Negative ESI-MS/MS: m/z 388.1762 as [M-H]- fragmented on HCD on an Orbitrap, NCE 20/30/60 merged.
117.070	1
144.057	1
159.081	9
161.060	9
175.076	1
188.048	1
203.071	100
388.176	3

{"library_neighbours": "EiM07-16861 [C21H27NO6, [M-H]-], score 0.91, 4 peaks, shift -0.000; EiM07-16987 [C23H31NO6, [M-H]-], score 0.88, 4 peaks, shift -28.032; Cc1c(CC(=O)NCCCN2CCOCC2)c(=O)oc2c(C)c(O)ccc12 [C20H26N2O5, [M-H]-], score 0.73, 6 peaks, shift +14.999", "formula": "C21H27NO6", "fragments": "203.071 C12H11O3-; 161.060 C10H9O2-; 159.081 C11H11O-", "smiles": "Cc1c(C)c2ccc(OC(C)C(=O)NC(CC(C)C)C(=O)O)c(C)c2oc1=O"}
